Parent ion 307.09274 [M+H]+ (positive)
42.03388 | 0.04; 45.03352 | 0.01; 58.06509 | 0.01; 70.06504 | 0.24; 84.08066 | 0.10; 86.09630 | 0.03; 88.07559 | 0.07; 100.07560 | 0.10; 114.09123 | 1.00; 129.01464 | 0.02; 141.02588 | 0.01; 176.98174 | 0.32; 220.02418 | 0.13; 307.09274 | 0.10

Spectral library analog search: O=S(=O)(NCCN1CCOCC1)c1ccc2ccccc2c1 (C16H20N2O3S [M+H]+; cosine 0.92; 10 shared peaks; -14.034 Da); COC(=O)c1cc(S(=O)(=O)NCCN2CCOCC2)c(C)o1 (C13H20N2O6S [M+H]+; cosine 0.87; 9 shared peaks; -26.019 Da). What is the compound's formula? C12H16F2N2O3S. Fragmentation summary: 220.02418 C8H8F2NO2S+; 176.98174 C6H3F2O2S+; 114.09123 C6H12NO+; 84.08066 C5H10N+; 70.06504 C4H8N+. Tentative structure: O=S(=O)(NCCN1CCOCC1)c1c(F)cccc1F. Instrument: Orbitrap ID-X. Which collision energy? 45% (normalized).
